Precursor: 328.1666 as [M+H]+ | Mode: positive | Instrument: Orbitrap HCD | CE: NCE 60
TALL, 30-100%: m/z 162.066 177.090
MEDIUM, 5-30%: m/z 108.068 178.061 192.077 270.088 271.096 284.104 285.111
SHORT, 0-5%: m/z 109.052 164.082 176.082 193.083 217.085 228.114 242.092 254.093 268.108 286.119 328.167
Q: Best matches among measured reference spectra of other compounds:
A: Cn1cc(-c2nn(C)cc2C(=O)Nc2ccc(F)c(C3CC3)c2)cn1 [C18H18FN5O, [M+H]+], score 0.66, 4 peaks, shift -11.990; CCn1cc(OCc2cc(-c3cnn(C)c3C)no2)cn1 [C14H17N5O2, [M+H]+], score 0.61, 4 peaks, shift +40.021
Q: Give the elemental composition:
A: C18H21N3O3
Q: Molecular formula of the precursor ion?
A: C18H22N3O3+
Q: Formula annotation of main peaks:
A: 284.104 C15H14N3O3+; 270.088 C14H12N3O3+; 178.061 C8H8N3O2+; 177.090 C9H11N3O+; 162.066 C8H8N3O+
Q: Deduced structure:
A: c1c(Oc2cccc(OCCC)c2)c(N)cc2c1n(C)c(=O)n2C
